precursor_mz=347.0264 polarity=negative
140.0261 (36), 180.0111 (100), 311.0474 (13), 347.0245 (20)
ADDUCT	[M-H]-
CANDIDATE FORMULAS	C16H13ClN2O3S (+0.4 ppm), C11H16ClF3N2OS2 (-2.3 ppm), C19H6F2N2O3 (-2.8 ppm); 70 CHNOPSFCl formulas within 5 ppm
FORMULA	C16H13ClN2O3S
GROUPS	amide; benzene ring; pyridine; thiophene; aryl chloride
SMILES	Cc1ccc(NC(=O)c2c(O)c3sccc3n(C)c2=O)c(Cl)c1
INSTRUMENT	Orbitrap ID-X
COLLISION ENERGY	NCE 30%
